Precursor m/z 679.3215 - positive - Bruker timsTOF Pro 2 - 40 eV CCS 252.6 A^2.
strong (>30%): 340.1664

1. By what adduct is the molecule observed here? [2M+H]+
2. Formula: C19H21N3O3
3. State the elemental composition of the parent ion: C38H43N6O6+
4. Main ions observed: 340.1664 C19H22N3O3+
